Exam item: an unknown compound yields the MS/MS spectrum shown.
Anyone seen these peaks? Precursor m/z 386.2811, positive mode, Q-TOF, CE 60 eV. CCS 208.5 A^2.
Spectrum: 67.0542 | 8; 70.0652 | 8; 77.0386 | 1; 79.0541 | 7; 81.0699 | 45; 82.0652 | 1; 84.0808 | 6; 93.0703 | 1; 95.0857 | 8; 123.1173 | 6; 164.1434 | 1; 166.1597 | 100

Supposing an [M+H]+ ion, M works out to 386.2811 - 1.0073 = 385.2738 Da.
Taking C23H35N3O2 from the 23 candidates at 10 ppm (+2.3 ppm error, RDBE 8).
Interpretation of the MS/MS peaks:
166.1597 C11H20N+, loss of C12H16N2O2
123.1173 C9H15+, loss of C14H21N3O2
95.0857 C7H11+, loss of C16H25N3O2
81.0699 C6H9+, loss of C17H27N3O2
79.0541 C6H7+, loss of C17H29N3O2
70.0652 C4H8N+, loss of C19H28N2O2; pyrrolinium (proline/pyrrolidine immonium)
67.0542 C5H7+, loss of C18H29N3O2
Confirmed: Cc1cc(C)c(NC(=O)CNC(=O)CN2CCC3(CCCCCC3)C2)c(C)c1 (C23H35N3O2).
